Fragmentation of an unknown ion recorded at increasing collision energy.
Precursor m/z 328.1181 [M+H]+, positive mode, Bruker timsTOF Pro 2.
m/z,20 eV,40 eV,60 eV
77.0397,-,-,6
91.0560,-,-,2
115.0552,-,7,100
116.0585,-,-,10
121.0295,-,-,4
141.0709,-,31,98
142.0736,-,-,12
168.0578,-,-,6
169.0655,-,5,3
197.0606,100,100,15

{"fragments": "197.0606 C13H9O2+, 141.0709 C11H9+", "formula": "C18H17NO5", "smiles": "O=C(O)C1COCCN1C(=O)c1ccc(Oc2ccccc2)cc1"}
